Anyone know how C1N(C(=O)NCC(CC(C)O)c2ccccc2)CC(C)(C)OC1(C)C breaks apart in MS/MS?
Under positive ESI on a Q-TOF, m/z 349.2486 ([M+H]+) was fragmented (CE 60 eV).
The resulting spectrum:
strong (>30%): 70.066 73.065 82.065 91.055 96.081 117.070 126.128
medium (5-30%): 105.070 108.081 109.101 111.105 115.055 124.113 128.050 130.078 145.101
CCS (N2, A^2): 186.7
